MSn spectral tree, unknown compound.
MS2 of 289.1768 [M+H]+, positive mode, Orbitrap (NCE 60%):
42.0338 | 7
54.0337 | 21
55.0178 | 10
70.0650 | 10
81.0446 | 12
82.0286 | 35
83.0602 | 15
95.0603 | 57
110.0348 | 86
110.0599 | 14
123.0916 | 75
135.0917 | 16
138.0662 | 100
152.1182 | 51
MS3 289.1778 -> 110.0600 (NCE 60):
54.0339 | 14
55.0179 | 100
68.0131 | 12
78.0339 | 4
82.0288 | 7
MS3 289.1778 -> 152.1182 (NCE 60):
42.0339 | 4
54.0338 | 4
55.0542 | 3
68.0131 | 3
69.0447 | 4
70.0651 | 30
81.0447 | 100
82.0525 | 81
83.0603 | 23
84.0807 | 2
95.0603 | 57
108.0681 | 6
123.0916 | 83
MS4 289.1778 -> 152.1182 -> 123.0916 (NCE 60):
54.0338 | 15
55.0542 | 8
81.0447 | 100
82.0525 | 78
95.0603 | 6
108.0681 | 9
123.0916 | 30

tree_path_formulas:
C14H21N6O+ -(C8H13N5)-> C6H8NO+
C14H21N6O+ -(C6H7N3O)-> C8H14N3+ -(CH3N)-> C7H11N2+
FORMULA	C14H20N6O
SMILES	CCn1cc(CC(=O)N2CCCC(c3ncc[nH]3)C2)nn1
